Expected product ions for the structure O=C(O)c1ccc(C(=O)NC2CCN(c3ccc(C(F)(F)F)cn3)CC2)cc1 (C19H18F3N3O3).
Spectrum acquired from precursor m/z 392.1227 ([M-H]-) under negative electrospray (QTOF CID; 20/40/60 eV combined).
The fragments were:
SMALL [<5%]:
77.0398 / 120.0454 / 133.0664 / 270.0866
MEDIUM [5-30%]:
119.0504 / 146.0608 / 161.0329 / 174.0925 / 214.0599 / 328.1277
LARGE [>30%]:
348.1341 / 392.1231
Collision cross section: 210.3
